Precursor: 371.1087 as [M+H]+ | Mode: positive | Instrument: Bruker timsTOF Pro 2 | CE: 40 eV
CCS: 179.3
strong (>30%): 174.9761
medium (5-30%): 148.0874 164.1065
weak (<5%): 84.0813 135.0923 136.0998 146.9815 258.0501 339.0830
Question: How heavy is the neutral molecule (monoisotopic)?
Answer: 370.1008
Question: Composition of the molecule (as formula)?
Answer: C16H17ClF2N4O2
Question: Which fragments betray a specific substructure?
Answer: 84.0813 = tetrahydropyridinium (piperidine type)
Question: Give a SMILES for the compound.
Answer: c1c(F)c(F)cc(C(=O)N2CCCCC2c2nc(COC)n[nH]2)c1Cl
